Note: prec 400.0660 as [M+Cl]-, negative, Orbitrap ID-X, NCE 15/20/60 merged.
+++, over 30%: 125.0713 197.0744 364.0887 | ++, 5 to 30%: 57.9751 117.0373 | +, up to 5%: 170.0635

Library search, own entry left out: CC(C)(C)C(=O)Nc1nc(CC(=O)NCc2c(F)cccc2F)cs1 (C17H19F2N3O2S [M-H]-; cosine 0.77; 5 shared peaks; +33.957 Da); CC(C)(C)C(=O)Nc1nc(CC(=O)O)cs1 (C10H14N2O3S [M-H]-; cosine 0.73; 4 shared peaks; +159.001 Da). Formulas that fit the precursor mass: C17H20ClN3O2S (+0.3 ppm), C25H16ClN (-1.4 ppm), C10H11F4N9O2 (-1.6 ppm), C9H24ClN5O4S2 (+2.1 ppm), C18H12F5N3 (+4.0 ppm); 58 CHNOPSFCl formulas within 5 ppm. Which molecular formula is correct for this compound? C17H20ClN3O2S. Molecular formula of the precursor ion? C17H20Cl2N3O2S-. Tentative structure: Cc1ccc(NC(=O)Cc2csc(NC(=O)C(C)(C)C)n2)cc1Cl.
